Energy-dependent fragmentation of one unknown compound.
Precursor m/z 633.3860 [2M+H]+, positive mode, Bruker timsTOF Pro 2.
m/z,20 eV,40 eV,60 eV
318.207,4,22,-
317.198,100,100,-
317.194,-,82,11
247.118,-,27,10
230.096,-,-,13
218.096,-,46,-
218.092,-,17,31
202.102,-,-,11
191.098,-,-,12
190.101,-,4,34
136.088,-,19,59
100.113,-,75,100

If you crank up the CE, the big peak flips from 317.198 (C17H25N4O2+) to 100.113 (C6H14N+).
{"fragments": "317.198 C17H25N4O2+; 247.118 C12H15N4O2+; 218.092 C11H12N3O2+; 136.088 C7H10N3+; 100.113 C6H14N+", "formula": "C17H24N4O2", "smiles": "CCC(CC)N1CC(C(=O)Nc2nccnc2C2CC2)CC1=O"}
